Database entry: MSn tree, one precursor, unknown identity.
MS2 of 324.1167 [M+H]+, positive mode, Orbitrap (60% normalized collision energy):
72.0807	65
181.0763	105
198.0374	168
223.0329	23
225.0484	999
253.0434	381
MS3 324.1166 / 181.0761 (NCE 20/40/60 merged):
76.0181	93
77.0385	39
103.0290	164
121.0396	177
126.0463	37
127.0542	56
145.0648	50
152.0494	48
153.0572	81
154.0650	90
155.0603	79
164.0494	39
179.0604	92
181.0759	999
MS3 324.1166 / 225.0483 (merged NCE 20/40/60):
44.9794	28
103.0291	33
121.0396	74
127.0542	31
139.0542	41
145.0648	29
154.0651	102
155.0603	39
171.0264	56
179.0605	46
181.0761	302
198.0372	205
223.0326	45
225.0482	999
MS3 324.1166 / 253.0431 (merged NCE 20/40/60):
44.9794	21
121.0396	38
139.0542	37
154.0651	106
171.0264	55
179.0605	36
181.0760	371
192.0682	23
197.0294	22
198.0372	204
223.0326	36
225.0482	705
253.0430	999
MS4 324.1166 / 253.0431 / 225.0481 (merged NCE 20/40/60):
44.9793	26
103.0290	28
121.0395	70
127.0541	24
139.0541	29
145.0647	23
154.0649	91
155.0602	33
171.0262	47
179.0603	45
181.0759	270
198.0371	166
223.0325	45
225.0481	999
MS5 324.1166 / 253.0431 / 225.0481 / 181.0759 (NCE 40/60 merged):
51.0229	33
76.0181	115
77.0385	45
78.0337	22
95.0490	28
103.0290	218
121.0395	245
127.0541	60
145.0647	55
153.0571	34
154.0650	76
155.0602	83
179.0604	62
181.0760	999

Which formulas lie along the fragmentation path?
C18H18N3OS+, minus C5H9NO gives C13H9N2S+
C18H18N3OS+, minus C4H9N gives C14H9N2OS+, minus CO gives C13H9N2S+, minus CS gives C12H9N2+
FORMULA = C18H17N3OS
SMILES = Nc1c(C(=O)N2CCCC2)sc2nc(-c3ccccc3)ccc12
